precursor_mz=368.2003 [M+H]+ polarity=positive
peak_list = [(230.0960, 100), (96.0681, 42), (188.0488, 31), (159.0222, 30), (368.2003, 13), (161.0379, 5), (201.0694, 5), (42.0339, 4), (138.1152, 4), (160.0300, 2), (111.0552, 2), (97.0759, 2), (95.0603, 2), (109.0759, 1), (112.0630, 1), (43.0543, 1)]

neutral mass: 367.1930
candidate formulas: C18H29N3O3S (+0.2 ppm), C26H25NO (-1.6 ppm), C21H25F4N (+1.9 ppm), C19H22FN7 (+2.6 ppm), C15H30FN3O4S (-2.9 ppm); 25 CHNOPSFCl formulas within 5 ppm
formula: C18H29N3O3S
fragments: 230.0960 C9H16N3O2S+, 201.0694 C8H13N2O2S+, 188.0488 C6H10N3O2S+, 161.0379 C5H9N2O2S+, 159.0222 C5H7N2O2S+, 138.1152 C8H14N2+, 96.0681 C5H8N2+
rdbe: 6
groups: sulfonamide; pyrazole
smiles: Cc1nn(C(C)C)c(C)c1S(=O)(=O)N1CC2(CCOCC2)C1C1CC1
name: 1-cyclopropyl-2-{[3,5-dimethyl-1-(propan-2-yl)-1H-pyrazol-4-yl]sulfonyl}-7-oxa-2-azaspiro[3.5]nonane
instrument: Orbitrap ID-X
collision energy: merged NCE 20/30/60
